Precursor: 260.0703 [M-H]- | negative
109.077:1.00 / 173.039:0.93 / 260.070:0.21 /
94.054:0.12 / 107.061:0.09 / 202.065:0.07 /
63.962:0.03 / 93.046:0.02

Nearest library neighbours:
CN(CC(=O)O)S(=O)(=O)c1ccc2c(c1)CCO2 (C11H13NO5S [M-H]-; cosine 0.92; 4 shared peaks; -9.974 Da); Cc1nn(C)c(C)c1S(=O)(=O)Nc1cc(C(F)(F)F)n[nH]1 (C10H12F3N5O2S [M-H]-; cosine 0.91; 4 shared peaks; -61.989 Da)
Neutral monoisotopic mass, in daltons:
261.0783
Possible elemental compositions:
C6H13F2N3O6 (+1.3 ppm), C8H17ClFNO5 (-1.3 ppm), C12H12ClN5 (-2.1 ppm), C9H15N3O4S (-2.9 ppm); 17 CHNOPSFCl formulas within 5 ppm
Provide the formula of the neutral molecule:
C9H15N3O4S
In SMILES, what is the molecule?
Cc1nn(C)c(C)c1S(=O)(=O)N(C)CC(=O)O
Instrument:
Orbitrap ID-X, MSn scans merged into one pseudo-MS2
CE:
merged NCE 20/30/40/60
